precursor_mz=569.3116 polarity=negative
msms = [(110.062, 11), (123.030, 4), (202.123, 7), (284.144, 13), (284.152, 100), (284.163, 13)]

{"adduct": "[2M-H]-", "neutral_mass": "285.1590", "formula": "C15H19N5O", "fragments": "284.152 C15H18N5O-, 202.123 C13H16NO-, 123.030 C4H3N4O-, 110.062 C6H8NO-", "smiles": "Cc1ccc(C2CCCN2C(=O)CCc2nn[nH]n2)cc1", "instrument": "Bruker timsTOF Pro 2", "collision_energy": "stepped 20/40/60 eV", "ccs": "235.8"}
